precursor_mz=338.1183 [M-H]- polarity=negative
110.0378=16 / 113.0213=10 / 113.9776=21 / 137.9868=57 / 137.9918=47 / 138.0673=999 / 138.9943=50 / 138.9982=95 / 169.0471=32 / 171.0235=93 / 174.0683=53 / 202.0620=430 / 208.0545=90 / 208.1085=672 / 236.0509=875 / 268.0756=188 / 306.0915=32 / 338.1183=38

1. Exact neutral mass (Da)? 339.1253
2. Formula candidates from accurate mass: C15H21N3O4S (+0.9 ppm), C12H19F2N3O6 (+4.1 ppm), C15H24ClF2NOS (+6.1 ppm); 60 CHNOPSFCl formulas within 10 ppm
3. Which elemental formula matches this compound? C15H21N3O4S
4. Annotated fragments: 306.0915 C14H16N3O3S-; 268.0756 C11H14N3O3S-; 236.0509 C10H10N3O2S-; 208.0545 C9H10N3OS-; 171.0235 C6H7N2O2S-; 138.9982 C5H3N2OS-
5. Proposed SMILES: COC(=O)Cc1csc(NC(=O)C2CCCN2C(=O)C(C)C)n1
6. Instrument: Bruker timsTOF Pro 2
7. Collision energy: 40 eV
8. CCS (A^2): 185.7
